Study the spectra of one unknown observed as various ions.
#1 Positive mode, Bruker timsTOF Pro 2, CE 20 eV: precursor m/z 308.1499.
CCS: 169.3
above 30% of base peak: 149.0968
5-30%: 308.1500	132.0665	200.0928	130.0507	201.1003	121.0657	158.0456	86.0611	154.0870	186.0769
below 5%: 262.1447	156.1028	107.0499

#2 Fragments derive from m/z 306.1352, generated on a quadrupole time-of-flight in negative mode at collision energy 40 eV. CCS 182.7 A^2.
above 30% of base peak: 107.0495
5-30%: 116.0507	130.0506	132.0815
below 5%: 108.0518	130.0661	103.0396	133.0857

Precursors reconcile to 307.1426 from 308.1499 as [M+H]+, 307.1425 from 306.1352 as [M-H]-.
FORMULA: C16H21NO5
FRAGMENTS: from the [M-H]- precursor, 132.0815 C9H10N-, 130.0661 C9H8N-, 130.0506 C5H8NO3-, 116.0507 C8H6N-, 107.0495 C7H7O-
SMILES: c1(OC(CC)C(=O)N2CCOC(C(=O)O)C2)ccccc1C
